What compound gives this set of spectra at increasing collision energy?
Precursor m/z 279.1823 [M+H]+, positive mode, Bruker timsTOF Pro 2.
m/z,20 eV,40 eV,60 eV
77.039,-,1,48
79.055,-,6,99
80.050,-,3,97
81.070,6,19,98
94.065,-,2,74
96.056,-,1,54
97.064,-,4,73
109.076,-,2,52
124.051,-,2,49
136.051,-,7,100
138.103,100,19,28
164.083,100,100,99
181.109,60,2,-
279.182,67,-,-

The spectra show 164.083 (C8H10N3O+) as the strongest signal at low energy, with 136.051 (C6H6N3O+) taking its place at high energy.
Q: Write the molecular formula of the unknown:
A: C14H22N4O2
Q: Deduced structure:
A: Cn1nc(NC(=O)NCC2CCCC2O)cc1C1CC1
Q: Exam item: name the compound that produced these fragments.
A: 3-(5-cyclopropyl-1-methyl-1H-pyrazol-3-yl)-1-{[(1S,2R)-2-hydroxycyclopentyl]methyl}urea
